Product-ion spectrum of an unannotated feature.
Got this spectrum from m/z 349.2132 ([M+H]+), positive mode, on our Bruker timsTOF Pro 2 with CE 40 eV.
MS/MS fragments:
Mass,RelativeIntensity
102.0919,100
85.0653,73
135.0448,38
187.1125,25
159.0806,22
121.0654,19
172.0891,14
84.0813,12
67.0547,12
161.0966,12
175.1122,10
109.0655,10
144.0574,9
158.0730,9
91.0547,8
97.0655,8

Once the [M+H]+ adduct is accounted for, M = 349.2132 - 1.0073 = 348.2059 Da.
Within 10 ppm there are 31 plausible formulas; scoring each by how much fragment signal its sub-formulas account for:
C19H28N2O4 +2.9 ppm, 100%
C17H25FN6O -4.2 ppm, 90%
C12H25FN8O3 +7.3 ppm, 79%
Fragment-based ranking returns C19H28N2O4; error = +2.9 ppm, RDBE = 7.
What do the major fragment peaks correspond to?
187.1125 C13H15O+, loss of C6H14N2O3
159.0806 C11H11O+, loss of C8H18N2O3
121.0654 C8H9O+, loss of C11H20N2O3
102.0919 C5H12NO+, loss of C14H17NO3
85.0653 C5H9O+, loss of C14H20N2O3
Fragmentation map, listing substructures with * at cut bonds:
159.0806 *c1ccccc1C1(*)CCOCC1
102.0919 *NCC1CCCO1
85.0653 *CC1CCCO1
The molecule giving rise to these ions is COc1ccccc1C1(CNC(=O)NCC2CCCO2)CCOCC1 (C19H28N2O4).
Alternative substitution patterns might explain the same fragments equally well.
